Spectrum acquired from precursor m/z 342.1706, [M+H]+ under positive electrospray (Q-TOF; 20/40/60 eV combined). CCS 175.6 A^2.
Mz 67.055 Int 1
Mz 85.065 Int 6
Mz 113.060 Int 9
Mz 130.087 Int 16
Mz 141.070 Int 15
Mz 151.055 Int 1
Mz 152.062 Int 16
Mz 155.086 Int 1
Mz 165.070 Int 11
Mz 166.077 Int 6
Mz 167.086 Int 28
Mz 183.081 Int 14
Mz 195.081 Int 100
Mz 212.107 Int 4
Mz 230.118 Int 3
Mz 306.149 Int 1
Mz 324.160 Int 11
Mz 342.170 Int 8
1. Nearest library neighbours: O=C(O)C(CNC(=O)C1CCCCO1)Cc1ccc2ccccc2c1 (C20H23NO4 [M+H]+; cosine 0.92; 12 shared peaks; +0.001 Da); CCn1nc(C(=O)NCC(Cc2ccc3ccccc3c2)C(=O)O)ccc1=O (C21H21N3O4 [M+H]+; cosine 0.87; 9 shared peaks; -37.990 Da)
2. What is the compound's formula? C20H23NO4
3. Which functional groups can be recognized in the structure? carboxylic acid, amide, benzene ring
4. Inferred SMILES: O=C(O)C(CNC(=O)C1CCCOC1)Cc1ccc2ccccc2c1
